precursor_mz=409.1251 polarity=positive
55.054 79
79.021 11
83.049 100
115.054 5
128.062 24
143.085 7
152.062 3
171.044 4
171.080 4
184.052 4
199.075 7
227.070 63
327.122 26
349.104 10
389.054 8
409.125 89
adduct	[M+Na]+
formula	C21H22O7
fragments	349.104 C19H18NaO5+, 327.122 C19H19O5+, 227.070 C14H11O3+, 83.049 C5H7O+, 55.054 C4H7+
class	Phenylpropanoids and polyketides > Coumarins and derivatives > Pyranocoumarins
groups	ester, benzene ring
name	DL-Praeruptorin A
smiles	O(C(C)=O)C1c2c(ccc3ccc(=O)oc23)OC(C)(C)C1OC(=O)C(C)=CC
main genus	Peucedanum
instrument	Orbitrap ID-X, MSn scans merged into one pseudo-MS2
collision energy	NCE 20/30/40/60 merged
